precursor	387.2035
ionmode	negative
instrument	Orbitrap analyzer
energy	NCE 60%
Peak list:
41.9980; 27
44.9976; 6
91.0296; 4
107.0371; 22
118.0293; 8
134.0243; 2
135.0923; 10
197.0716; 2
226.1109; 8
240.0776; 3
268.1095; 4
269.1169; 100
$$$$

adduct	[M+HCOO]-
formula	C19H26N4O2
precursor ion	C20H27N4O4-
smiles	CN(C)CCOc1ccc(NC(=O)c2n[nH]c3c2CCCCC3)cc1
